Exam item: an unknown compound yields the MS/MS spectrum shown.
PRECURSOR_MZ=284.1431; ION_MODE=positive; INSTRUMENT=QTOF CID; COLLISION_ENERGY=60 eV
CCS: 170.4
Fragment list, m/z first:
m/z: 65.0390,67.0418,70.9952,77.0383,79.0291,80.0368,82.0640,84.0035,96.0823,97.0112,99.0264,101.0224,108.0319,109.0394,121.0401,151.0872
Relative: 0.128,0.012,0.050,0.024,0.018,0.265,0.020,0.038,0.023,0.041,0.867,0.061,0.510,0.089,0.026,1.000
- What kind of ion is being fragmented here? [M+H]+
- Which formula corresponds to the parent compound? C13H21N3O2S
- Propose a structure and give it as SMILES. [nH]1nc(CC(C)C)cc1C(=O)NCC1(O)CCSC1
